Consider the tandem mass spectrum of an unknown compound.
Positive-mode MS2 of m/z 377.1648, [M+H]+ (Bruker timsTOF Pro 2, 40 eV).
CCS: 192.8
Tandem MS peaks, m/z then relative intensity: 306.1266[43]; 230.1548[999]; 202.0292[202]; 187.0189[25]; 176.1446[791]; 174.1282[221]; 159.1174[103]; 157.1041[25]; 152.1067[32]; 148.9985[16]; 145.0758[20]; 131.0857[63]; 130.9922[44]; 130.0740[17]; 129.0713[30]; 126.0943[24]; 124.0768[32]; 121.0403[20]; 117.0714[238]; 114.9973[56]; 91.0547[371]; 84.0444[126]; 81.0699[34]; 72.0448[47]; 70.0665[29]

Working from [M+H]+: M = 377.1648 - 1.0073 = 376.1575 Da.
Taking C18H24N4O3S from the 98 candidates at 10 ppm (+1.6 ppm error, RDBE 9).
Major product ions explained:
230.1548 C15H20NO+, loss of C3H5N3O2S
176.1446 C12H18N+, loss of C6H7N3O3S
174.1282 C12H16N+, loss of C6H9N3O3S
117.0714 C9H9+, loss of C9H16N4O3S
91.0547 C7H7+, loss of C11H18N4O3S; benzyl/tropylium
Substructure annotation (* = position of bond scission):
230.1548 *CCC(=O)N1CCCC1CCc1ccccc1
176.1446 *N1CCCC1CCc1ccccc1
174.1282 *N1CCCC1CCc1ccccc1
117.0714 *C(*)CCc1ccccc1
The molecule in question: 1-{3-oxo-3-[2-(2-phenylethyl)pyrrolidin-1-yl]propyl}-1H-pyrazole-4-sulfonamide (C18H24N4O3S), SMILES O=S(N)(=O)c1cnn(CCC(=O)N2CCCC2CCc2ccccc2)c1.
